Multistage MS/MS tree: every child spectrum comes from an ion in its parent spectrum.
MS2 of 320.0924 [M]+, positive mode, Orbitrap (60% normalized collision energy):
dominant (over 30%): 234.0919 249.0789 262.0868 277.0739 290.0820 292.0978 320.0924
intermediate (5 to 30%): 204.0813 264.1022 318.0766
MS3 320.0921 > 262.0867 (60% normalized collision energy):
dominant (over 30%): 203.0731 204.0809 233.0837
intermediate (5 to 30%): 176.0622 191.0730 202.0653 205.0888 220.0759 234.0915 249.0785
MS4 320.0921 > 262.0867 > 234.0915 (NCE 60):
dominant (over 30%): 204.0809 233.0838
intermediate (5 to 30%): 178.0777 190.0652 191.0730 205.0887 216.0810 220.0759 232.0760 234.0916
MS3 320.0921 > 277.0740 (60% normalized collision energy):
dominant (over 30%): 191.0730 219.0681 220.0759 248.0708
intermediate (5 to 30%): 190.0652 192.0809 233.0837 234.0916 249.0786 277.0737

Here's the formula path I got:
C19H14NO4+ -(C2H2O2)-> C17H12NO2+ -(CO)-> C16H12NO+
C19H14NO4+ -(C2H3O)-> C17H11NO3+
Elemental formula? C19H14NO4+. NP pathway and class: Alkaloids / Tyrosine alkaloids. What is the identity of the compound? Coptisine. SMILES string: c1c2c(cc3c1OCO3)-c1cc3ccc4c(c3c[n+]1CC2)OCO4.
